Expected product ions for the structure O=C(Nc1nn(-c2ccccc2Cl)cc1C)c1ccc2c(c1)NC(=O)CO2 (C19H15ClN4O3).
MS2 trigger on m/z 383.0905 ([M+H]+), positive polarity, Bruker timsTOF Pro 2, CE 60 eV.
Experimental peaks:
m/z: 176.0348 Int.: 1.000; m/z: 148.0402 Int.: 0.923; m/z: 106.0294 Int.: 0.449; m/z: 155.0612 Int.: 0.268; m/z: 92.0504 Int.: 0.232; m/z: 120.0450 Int.: 0.116; m/z: 105.0344 Int.: 0.110; m/z: 78.0348 Int.: 0.103
m/z: 216.0333 Int.: 0.086; m/z: 111.0004 Int.: 0.074; m/z: 337.0848 Int.: 0.060; m/z: 77.0396 Int.: 0.060; m/z: 138.0111 Int.: 0.059; m/z: 164.0266 Int.: 0.047; m/z: 146.0244 Int.: 0.044; m/z: 189.0214 Int.: 0.042
Ion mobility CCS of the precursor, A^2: 195.3
